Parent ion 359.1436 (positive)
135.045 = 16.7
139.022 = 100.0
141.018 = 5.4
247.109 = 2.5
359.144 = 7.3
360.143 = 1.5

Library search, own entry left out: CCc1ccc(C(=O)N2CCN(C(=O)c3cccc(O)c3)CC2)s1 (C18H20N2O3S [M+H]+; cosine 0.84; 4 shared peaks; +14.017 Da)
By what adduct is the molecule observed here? [M+H]+
What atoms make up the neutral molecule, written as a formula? C19H22N2O3S
Which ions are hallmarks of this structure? 135.045 = methylenedioxybenzyl or methoxybenzoyl
Compute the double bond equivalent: 10
Identify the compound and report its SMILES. COc1cccc(C(=O)N2CCN(C(=O)c3cc(C)c(C)s3)CC2)c1
Known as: 1-(4,5-dimethylthiophene-2-carbonyl)-4-(3-methoxybenzoyl)piperazine
Instrument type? Bruker timsTOF Pro 2
CE: 20 eV
CCS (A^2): 191.7
